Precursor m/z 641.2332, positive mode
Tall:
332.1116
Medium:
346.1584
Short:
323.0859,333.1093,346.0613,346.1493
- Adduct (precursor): [2M+Na]+
- Elemental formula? C15H19NO6
- Which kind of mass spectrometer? Bruker timsTOF Pro 2
- Which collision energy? 20 eV
- CCS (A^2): 243.2
